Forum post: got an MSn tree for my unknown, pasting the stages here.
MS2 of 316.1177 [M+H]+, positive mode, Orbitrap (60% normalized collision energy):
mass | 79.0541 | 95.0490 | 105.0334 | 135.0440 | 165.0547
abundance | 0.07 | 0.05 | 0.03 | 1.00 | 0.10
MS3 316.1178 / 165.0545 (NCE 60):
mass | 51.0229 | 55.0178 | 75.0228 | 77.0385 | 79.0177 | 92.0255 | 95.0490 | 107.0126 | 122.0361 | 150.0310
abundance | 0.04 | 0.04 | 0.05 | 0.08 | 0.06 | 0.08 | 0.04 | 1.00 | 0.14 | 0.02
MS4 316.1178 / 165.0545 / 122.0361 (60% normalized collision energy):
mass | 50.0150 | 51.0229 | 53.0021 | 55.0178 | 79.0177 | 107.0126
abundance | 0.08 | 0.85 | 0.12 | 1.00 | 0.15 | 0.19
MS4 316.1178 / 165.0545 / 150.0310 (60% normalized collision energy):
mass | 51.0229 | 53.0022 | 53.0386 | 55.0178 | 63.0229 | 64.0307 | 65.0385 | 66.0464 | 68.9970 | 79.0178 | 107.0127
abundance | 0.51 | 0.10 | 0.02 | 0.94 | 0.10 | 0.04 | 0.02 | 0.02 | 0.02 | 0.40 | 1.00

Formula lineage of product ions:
C17H18NO5+, minus C8H9NO2 gives C9H9O3+, minus C2H3O gives C7H6O2+
C17H18NO5+, minus C8H9NO2 gives C9H9O3+, minus CH3 gives C8H6O3+
1. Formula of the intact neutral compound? C17H17NO5
2. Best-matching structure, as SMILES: O1COc2ccc(CNC(=O)c3c(OC)cccc3OC)cc21
